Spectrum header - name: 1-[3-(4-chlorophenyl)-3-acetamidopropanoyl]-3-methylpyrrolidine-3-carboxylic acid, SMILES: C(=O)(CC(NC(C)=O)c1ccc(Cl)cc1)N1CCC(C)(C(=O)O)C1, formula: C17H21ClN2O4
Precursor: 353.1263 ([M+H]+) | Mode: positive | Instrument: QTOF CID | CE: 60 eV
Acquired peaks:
+++ (>30%): 84.082 [C5H10N+] 137.016 [C8H6Cl+] 140.027 [C7H7ClN+] 165.011 [C9H6ClO+]
++ (5-30%): 82.066 [C5H8N+] 101.040 [C8H5+] 102.047 [C8H6+] 113.016 [C6H6Cl+]
CCS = 183.1
